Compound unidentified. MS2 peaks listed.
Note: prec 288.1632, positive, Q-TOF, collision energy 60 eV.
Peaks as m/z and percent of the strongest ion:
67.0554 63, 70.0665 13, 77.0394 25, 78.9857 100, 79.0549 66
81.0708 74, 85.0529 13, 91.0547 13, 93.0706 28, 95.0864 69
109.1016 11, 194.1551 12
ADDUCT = [M+H]+
NEUTRAL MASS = 287.1555
PRECURSOR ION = C14H26NO3S+
FRAGMENTS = 95.0864 C7H11+, 93.0706 C7H9+, 91.0547 C7H7+, 81.0708 C6H9+, 79.0549 C6H7+, 78.9857 CH3O2S+, 77.0394 C6H5+, 67.0554 C5H7+
DIAGNOSTIC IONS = 70.0665 = pyrrolinium (proline/pyrrolidine immonium)
FORMULA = C14H25NO3S
RDBE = 3
GROUPS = amide; pyrrolidine
SMILES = CS(=O)(=O)CC(=O)N1CCCC1CC1CCCCC1
